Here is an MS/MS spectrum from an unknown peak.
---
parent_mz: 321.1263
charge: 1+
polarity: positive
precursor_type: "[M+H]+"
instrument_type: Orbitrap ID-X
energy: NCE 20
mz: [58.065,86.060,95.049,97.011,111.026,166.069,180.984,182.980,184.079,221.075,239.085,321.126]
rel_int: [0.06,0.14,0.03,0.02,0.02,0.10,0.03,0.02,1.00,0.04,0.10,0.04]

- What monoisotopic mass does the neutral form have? 320.1195
- What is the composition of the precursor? C16H21N2O3S+
- Can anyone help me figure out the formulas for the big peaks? 239.085 C11H15N2O2S+, 221.075 C11H13N2OS+, 184.079 C9H14NOS+, 166.069 C9H12NS+, 86.060 C4H8NO+, 58.065 C3H8N+
- Formula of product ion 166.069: C9H12NS+
- Which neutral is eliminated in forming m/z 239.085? C5H6O
- Which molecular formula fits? C16H20N2O3S
- Total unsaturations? 8
- Structural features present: urea, morpholine, furan, thiophene
- Structure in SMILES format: CC1CN(C(=O)NCCc2ccco2)CC(c2ccsc2)O1
